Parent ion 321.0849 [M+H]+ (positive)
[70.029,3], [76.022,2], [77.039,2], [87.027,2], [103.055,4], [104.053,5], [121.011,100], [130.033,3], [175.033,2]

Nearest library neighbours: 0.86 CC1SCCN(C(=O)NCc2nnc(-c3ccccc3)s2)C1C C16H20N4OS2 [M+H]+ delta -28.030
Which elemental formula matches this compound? C14H16N4OS2
Ion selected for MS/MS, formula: C14H17N4OS2+
Any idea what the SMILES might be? O=C(NCc1nnc(-c2ccccc2)s1)N1CCSCC1
MS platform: Bruker timsTOF Pro 2
CE: 60 eV
Collision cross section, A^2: 177.6
